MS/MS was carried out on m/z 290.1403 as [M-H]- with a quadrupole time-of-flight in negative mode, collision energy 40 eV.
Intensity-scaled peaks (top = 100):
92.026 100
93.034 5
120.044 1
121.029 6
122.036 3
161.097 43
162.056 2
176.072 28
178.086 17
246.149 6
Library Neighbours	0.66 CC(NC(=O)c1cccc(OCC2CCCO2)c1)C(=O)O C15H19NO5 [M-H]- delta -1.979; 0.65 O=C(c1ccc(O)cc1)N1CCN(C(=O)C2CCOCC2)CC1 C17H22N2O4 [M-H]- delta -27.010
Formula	C16H21NO4
Fragments	176.072 C10H10NO2-, 161.097 C11H13O-, 92.026 C6H4O-
Name	2-{[3-(cyclopentyloxy)phenyl]formamido}butanoic acid
Smiles	CCC(NC(=O)c1cccc(OC2CCCC2)c1)C(=O)O
